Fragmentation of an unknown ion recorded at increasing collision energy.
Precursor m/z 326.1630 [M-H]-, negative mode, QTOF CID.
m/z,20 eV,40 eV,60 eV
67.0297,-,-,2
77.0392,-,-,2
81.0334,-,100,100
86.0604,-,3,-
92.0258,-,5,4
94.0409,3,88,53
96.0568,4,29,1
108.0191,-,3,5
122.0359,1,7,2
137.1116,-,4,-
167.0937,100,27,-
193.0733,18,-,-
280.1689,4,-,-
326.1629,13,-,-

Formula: C17H21N5O2
Smiles: CCNC(=O)Cn1ccc(NC(=O)NC2CCc3ccccc32)n1
